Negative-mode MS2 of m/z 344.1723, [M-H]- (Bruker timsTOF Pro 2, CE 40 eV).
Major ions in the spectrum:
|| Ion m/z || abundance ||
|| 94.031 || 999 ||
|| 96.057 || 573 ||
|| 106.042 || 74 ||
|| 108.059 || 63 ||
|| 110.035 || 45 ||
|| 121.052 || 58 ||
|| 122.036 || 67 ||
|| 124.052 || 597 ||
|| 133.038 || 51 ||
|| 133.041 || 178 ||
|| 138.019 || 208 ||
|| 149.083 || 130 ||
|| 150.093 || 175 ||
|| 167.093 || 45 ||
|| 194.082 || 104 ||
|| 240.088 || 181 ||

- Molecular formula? C17H23N5O3
- Can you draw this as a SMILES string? Cc1n[nH]c(C2CN(C(=O)c3cccnc3OCC(C)C)CCO2)n1
